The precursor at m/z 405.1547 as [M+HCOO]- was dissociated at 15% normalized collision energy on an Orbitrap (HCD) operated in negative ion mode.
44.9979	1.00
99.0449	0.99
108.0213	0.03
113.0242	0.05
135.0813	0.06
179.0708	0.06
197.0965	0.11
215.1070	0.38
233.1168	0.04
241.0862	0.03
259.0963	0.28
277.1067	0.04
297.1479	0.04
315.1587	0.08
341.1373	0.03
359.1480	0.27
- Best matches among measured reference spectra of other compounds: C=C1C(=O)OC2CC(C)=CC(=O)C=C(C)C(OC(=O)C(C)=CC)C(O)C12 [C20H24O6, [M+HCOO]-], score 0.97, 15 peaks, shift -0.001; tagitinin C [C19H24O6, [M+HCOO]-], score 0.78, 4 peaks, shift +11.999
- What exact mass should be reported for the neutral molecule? 360.1573
- Formula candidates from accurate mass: C9H17F5N10 (+2.0 ppm), C20H24O6 (-2.2 ppm), C16H21ClN8 (-3.5 ppm), C14H30Cl2N2O4 (-4.9 ppm); 39 CHNOPSFCl formulas within 5 ppm
- What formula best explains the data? C20H24O6
- Predicted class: Lipids and lipid-like molecules > Prenol lipids > Terpene lactones
- Enter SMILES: C=C1C(=O)OC2C(OC(=O)C(C)=CC)C(C)=CC(=O)C=C(C)CC(O)C12
